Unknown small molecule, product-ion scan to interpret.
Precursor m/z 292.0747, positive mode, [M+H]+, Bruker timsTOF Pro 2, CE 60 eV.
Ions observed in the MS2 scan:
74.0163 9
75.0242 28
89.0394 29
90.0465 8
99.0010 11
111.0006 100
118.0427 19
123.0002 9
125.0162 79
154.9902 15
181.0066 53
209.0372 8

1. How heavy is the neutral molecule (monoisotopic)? 291.0662
2. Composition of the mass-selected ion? C15H15ClNO3+
3. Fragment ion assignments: 181.0066 C9H6ClO2+, 125.0162 C7H6Cl+
4. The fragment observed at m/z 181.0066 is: C9H6ClO2+
5. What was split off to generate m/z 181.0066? C6H9NO
6. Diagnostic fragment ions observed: 125.0162 = chlorobenzyl
7. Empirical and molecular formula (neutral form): C15H14ClNO3
8. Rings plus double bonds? 9
9. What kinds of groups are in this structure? amide; benzene ring; aryl chloride
10. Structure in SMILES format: O=C(NCC1CCC1)c1cc(=O)c2cc(Cl)ccc2o1
11. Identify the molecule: 6-chloro-N-(cyclobutylmethyl)-4-oxo-4H-chromene-2-carboxamide
